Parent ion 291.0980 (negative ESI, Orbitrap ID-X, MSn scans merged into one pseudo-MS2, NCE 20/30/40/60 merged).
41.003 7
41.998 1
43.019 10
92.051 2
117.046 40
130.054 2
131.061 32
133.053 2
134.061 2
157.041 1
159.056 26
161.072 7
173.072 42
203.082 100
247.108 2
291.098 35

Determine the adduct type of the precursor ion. [M-H]-
How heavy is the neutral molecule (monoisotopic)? 292.1059
Best-fit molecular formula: C14H16N2O5
Deduce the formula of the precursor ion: C14H15N2O5-
Major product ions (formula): 203.082 C11H11N2O2-; 173.072 C10H9N2O-; 117.046 C7H5N2-
Report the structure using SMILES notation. CC(=O)Nc1ccc(C(=O)N2CCOC(C(=O)O)C2)cc1
